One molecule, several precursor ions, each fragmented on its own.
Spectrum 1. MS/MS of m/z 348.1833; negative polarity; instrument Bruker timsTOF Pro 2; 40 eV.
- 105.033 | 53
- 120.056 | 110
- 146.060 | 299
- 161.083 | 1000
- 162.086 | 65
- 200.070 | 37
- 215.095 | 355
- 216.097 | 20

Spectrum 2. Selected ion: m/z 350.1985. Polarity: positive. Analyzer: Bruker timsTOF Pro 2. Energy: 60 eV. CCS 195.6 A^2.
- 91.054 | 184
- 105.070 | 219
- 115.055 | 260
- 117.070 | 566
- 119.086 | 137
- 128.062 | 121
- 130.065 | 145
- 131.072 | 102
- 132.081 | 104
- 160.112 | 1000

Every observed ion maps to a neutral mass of 349.1906 from 348.1833 as [M-H]-, 349.1912 from 350.1985 as [M+H]+.
Question: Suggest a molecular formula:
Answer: C20H23N5O
Question: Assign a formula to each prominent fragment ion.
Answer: from the [M+H]+ precursor, 160.112 C11H14N+, 117.070 C9H9+, 115.055 C9H7+, 105.070 C8H9+, 91.054 C7H7+
Question: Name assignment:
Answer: N-{1,3-dimethyl-1H-pyrazolo[3,4-b]pyridin-5-yl}-2-(1,2,3,4-tetrahydroisoquinolin-2-yl)propanamide
Question: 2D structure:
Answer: Cc1nn(C)c2ncc(NC(=O)C(C)N3CCc4ccccc4C3)cc12
